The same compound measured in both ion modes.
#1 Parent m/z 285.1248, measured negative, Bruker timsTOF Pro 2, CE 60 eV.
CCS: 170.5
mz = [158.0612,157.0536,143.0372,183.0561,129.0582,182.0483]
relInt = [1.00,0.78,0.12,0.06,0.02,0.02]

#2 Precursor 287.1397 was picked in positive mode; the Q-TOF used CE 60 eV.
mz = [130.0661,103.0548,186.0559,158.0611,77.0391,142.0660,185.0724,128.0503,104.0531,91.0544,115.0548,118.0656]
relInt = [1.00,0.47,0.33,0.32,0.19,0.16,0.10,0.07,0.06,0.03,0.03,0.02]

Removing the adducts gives 286.1321 from 285.1248 as [M-H]-; 286.1324 from 287.1397 as [M+H]+.
- Which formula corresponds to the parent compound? C16H18N2O3
- Exercise: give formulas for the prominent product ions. from the [M+H]+ precursor, 186.0559 C11H8NO2+, 158.0611 C10H8NO+, 142.0660 C10H8N+, 130.0661 C9H8N+, 77.0391 C6H5+
- What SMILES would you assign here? O=C(NC1CCOCC1)c1cnc2c(C)cccc2c1O
- Name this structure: 4-hydroxy-8-methyl-N-(oxan-4-yl)quinoline-3-carboxamide
